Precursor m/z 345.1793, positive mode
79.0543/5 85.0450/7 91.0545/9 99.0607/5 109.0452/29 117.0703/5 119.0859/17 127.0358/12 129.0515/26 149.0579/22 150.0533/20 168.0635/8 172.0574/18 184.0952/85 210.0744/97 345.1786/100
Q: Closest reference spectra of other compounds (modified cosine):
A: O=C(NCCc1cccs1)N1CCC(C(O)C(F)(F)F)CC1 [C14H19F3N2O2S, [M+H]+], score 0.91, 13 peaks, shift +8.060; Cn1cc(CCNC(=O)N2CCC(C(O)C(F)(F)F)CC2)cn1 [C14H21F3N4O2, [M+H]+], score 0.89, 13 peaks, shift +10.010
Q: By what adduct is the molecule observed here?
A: [M+H]+
Q: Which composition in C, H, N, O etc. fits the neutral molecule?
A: C17H23F3N2O2
Q: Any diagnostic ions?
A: 91.0545 = benzyl/tropylium
Q: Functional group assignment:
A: alcohol; urea; benzene ring; piperidine; trifluoromethyl
Q: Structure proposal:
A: Cc1cccc(CCNC(=O)N2CCC(C(O)C(F)(F)F)CC2)c1
Q: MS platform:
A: Bruker timsTOF Pro 2
Q: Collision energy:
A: stepped 20/40/60 eV
Q: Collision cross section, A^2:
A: 177.5
